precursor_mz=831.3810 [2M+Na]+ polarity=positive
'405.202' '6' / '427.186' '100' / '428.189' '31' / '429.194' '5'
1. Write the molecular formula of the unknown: C22H24N6O2
2. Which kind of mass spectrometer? Bruker timsTOF Pro 2
3. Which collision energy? 40 eV
4. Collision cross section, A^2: 274.9
